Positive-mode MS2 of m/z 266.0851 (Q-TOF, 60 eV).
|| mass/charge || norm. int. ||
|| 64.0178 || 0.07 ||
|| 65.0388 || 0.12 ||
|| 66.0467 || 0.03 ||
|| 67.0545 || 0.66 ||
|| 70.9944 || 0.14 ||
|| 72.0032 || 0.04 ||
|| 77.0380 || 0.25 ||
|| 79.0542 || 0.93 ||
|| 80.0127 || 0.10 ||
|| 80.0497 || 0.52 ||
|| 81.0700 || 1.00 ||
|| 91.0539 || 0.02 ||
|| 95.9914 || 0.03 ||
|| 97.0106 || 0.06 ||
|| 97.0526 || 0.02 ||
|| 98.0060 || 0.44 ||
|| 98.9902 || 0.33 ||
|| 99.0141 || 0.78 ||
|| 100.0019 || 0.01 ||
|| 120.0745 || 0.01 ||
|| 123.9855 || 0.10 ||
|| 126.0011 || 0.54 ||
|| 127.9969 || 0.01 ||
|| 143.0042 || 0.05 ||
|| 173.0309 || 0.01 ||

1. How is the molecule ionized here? [M+H]+
2. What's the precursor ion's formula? C13H16NO3S+
3. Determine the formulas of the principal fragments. 126.0011 C5H4NOS+, 99.0141 C4H5NS+, 98.9902 C4H3OS+, 98.0060 C4H4NS+, 81.0700 C6H9+, 80.0497 C5H6N+, 79.0542 C6H7+, 67.0545 C5H7+
4. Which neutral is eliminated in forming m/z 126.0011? C8H12O2
5. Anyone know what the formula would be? C13H15NO3S
6. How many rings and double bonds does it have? 7
7. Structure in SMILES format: COC(=O)c1csc(NC(=O)CC2C=CCC2)c1
